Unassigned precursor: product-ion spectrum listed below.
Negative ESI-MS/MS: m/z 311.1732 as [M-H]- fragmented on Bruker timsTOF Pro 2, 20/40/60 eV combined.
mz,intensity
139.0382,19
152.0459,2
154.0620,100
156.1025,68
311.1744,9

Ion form [M-H]-; neutral M computed as 311.1732 + 1.0073 = 312.1805.
21 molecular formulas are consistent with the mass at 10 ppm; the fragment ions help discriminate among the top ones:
C14H24N4O4 +2.3 ppm, 100%
C12H26F2N4OS +3.0 ppm, 99%
C12H21FN8O -5.6 ppm, 100%
C14H24F4N2O -6.4 ppm, 100%
Result: C14H24N4O4 (+2.3 ppm, RDBE 5). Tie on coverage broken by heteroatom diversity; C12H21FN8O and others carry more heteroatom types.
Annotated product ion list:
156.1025 C8H14NO2-, loss of C6H9N3O2
154.0620 C6H8N3O2-, loss of C8H15NO2
Cleavage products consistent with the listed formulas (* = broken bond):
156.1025 *C(=O)NC(CO)CC(C)(C)C
154.0620 *Nc1cc(C(=O)OC)nn1C
Our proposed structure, COC(=O)c1cc(NC(=O)NC(CO)CC(C)(C)C)n(C)n1, matches the formula C14H24N4O4.
